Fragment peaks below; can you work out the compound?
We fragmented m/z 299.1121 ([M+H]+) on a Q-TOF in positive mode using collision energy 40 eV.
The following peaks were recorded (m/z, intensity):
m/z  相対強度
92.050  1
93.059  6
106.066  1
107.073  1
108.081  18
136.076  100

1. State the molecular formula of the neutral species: C13H13F3N4O
2. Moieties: aniline nitrogen, pyridine, pyrimidine, trifluoromethyl
3. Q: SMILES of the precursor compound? Cc1cc(C)c(CNc2nccc(C(F)(F)F)n2)c(=O)[nH]1
